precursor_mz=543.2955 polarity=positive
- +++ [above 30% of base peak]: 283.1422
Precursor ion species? [2M+Na]+
Elemental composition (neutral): C15H20N2O2
Can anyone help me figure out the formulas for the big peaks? 283.1422 C15H20N2NaO2+
Instrument: Bruker timsTOF Pro 2
Which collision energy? 20/40/60 eV combined
Collision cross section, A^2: 242.5
